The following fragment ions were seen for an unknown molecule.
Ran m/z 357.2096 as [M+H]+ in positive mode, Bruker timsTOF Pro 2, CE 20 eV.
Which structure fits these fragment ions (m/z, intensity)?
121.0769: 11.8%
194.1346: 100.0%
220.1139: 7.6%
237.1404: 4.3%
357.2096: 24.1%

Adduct [M+H]+ -> M = 357.2096 - 1.0073 = 356.2023 Da
Taking C20H25FN4O from the 42 candidates at 10 ppm (+3.0 ppm error, RDBE 10).
Assign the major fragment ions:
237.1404 C13H18FN2O+, loss of C7H8N2
220.1139 C13H15FNO+, loss of C7H11N3
194.1346 C12H17FN+, loss of C8H9N3O
Give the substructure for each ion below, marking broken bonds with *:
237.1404 *NC(=O)N1CCC(c2ccc(F)cc2C)CC1
220.1139 *C(=O)N1CCC(c2ccc(F)cc2C)CC1
194.1346 *N1CCC(c2ccc(F)cc2C)CC1
We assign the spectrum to 4-(4-fluoro-2-methylphenyl)-N-(4,5,6,7-tetrahydro-1H-indazol-6-yl)piperidine-1-carboxamide, formula C20H25FN4O, SMILES Cc1cc(F)ccc1C1CCN(C(=O)NC2CCc3cn[nH]c3C2)CC1.
